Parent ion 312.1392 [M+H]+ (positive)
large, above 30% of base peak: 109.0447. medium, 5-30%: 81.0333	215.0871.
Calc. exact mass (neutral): 311.1322
Possible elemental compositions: C19H18FNO2 (-0.8 ppm), C14H19ClFN5 (+2.0 ppm), C12H18FN7S (-3.0 ppm), C10H21N3O8 (-3.0 ppm), C14H21F4NS (-3.7 ppm); 17 CHNOPSFCl formulas within 5 ppm
Formula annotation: C19H18FNO2
Any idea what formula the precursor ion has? C19H19FNO2+
Interpret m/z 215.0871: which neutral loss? C5H7NO
Hallmark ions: 109.0447 = fluorobenzyl
Library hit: N-{2-[(4-fluorobenzyl)oxy]benzyl}-N-(2-furylmethyl)amine
SMILES: Fc1ccc(COc2ccccc2CNCc2ccco2)cc1
MS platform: Orbitrap ID-X
Collision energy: NCE 30%
